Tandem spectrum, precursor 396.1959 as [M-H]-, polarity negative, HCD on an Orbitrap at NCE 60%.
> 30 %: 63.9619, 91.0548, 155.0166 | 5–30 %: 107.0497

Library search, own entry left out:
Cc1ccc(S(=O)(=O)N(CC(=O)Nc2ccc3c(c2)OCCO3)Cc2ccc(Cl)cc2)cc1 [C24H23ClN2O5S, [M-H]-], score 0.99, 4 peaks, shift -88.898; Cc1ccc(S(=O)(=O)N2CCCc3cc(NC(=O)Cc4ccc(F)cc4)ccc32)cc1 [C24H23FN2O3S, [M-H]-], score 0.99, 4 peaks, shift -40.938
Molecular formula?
C19H31N3O4S
Which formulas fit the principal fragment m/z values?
155.0166 C7H7O2S-, 107.0497 C7H7O-, 91.0548 C7H7-, 63.9619 O2S-
Annotated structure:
Cc1ccc(S(=O)(=O)NC(C(=O)NCC2(C)CCN(C)CC2)C(C)O)cc1
